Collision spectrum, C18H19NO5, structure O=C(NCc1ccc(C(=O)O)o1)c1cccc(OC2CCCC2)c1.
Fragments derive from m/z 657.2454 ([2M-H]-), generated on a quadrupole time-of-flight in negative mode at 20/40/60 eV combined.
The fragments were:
- high: 216.067 [C12H10NO3-] 284.129 [C17H18NO3-] 328.120 [C18H18NO5-]
- mid: 200.035 204.103 [C12H14NO2-] 214.051 [C12H8NO3-]
- low: 256.134 [C16H18NO2-]
